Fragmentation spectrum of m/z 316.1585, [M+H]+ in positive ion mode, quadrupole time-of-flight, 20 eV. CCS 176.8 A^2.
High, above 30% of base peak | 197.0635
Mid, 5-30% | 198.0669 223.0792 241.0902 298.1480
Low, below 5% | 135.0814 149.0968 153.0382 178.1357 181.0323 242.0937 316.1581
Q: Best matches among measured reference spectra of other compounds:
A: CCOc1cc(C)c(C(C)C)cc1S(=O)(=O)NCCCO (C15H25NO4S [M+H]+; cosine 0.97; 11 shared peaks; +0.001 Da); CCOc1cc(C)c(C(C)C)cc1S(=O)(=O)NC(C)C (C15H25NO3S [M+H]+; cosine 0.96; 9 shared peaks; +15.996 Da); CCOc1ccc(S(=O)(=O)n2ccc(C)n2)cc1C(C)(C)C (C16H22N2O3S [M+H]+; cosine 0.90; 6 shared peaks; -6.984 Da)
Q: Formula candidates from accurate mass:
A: C15H25NO4S (+2.5 ppm), C11H24F2N3O3P (-3.5 ppm), C19H17N5 (+9.0 ppm), C11H18F5N5 (+9.5 ppm); 31 CHNOPSFCl formulas within 10 ppm
Q: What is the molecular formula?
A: C15H25NO4S
Q: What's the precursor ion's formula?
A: C15H26NO4S+
Q: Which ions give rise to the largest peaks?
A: 298.1480 C15H24NO3S+, 241.0902 C12H17O3S+, 223.0792 C12H15O2S+, 197.0635 C10H13O2S+
Q: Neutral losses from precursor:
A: H2O (water) to 298.1480
Q: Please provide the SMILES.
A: CCOc1cc(C)c(C(C)C)cc1S(=O)(=O)NCC(C)O
Q: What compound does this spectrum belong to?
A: 2-ethoxy-N-(2-hydroxypropyl)-4-methyl-5-(propan-2-yl)benzene-1-sulfonamide
